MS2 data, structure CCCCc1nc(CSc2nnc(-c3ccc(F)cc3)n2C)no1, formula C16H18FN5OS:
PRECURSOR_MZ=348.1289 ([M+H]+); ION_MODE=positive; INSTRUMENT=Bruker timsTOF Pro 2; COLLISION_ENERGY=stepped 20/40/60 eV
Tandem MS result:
95.029 <58> C6H4F+
122.041 <128>
136.056 <237>
137.055 <52>
149.052 <45>
150.059 <58>
151.067 <49>
176.062 <36> C9H7FN3+
178.077 <34> C9H9FN3+
208.035 <255> C9H7FN3S+
209.041 <149>
210.049 <557> C9H9FN3S+
212.047 <36>
264.071 <94> C11H11FN5S+
265.069 <22>
348.130 <999> C16H19FN5OS+
CCS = 183.7
